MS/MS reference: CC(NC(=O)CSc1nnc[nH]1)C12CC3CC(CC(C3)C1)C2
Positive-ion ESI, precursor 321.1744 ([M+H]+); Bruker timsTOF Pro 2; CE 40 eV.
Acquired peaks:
67.0544:36 79.0545:102 81.0701:450 83.0854:28 91.0537:27 93.0699:173 95.0861:135 107.0858:331 114.0125:367 121.1019:280 135.1174:154 142.0077:380 159.0342:121 163.1490:999 321.1734:35
Collision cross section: 182.6
